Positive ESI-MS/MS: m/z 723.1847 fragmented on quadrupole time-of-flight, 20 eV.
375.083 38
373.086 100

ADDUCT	[2M+Na]+
FORMULA	C16H19ClN4OS
